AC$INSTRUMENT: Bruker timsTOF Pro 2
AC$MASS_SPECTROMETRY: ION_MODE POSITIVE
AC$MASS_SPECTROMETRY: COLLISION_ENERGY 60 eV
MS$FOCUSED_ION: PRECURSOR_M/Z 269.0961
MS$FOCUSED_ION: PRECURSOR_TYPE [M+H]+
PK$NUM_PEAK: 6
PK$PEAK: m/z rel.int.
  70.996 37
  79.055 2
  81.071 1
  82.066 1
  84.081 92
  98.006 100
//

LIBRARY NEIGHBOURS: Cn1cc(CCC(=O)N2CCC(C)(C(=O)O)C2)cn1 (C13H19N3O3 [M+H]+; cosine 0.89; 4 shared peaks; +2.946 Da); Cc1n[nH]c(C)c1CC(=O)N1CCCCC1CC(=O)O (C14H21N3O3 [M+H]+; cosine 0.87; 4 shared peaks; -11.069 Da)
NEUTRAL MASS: 268.0882
FORMULA: C12H16N2O3S
PRECURSOR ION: C12H17N2O3S+
FRAGMENTS: 98.006 C4H4NS+, 84.081 C5H10N+
SMILES: O=C(O)CC1CCCCN1C(=O)Cc1cscn1
